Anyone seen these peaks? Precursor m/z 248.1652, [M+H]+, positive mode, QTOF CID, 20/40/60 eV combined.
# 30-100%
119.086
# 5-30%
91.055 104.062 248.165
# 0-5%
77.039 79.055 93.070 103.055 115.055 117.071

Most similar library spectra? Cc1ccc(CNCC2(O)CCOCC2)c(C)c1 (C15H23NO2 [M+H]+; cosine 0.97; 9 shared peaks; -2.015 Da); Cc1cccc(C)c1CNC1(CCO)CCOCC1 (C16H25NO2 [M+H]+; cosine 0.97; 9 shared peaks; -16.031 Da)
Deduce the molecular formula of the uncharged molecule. C15H21NO2
Are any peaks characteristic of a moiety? 91.055 = benzyl/tropylium, 77.039 = phenyl
Functional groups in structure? carboxylic acid, tertiary amine, benzene ring, piperidine
Putative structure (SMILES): Cc1ccc(CN2CCC(C(=O)O)CC2)cc1C
